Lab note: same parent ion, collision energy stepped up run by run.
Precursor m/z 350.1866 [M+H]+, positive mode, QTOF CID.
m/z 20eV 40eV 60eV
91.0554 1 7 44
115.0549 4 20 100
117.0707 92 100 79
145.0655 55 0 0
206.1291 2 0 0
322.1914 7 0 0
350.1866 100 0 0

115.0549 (C9H7+) becomes the base peak at high energy, while 350.1866 (C21H24N3O2+) holds that role at low energy.
Question: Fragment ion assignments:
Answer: 145.0655 C10H9O+; 117.0707 C9H9+; 115.0549 C9H7+; 91.0554 C7H7+
Question: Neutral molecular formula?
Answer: C21H23N3O2
Question: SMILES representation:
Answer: O=C(NC1CCN(C(=O)C2(c3ccccc3)CC2)CC1)c1cccnc1
